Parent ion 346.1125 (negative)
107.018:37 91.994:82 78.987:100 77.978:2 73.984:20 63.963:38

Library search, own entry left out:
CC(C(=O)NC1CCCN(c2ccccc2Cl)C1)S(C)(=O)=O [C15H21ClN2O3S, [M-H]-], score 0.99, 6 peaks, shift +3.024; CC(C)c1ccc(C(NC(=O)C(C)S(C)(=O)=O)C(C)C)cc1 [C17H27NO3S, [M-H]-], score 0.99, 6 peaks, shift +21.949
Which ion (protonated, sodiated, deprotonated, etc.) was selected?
[M-H]-
Exact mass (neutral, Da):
347.1191
Formula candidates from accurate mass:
C18H21NO4S (+1.9 ppm), C13H22ClN5O2S (+4.3 ppm), C11H22FNO10 (-8.6 ppm); 71 CHNOPSFCl formulas within 10 ppm
Which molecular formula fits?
C18H21NO4S
Assign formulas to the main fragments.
107.018 C3H7O2S-, 91.994 C2H4O2S-, 78.987 CH3O2S-, 73.984 C2H2OS-, 63.963 O2S-
Substructures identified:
amide, sulfone, benzene ring
Predicted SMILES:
CC(NC(=O)C(C)S(C)(=O)=O)c1ccc(Oc2ccccc2)cc1
Which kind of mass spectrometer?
Bruker timsTOF Pro 2
Energy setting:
60 eV
CCS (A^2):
188.8
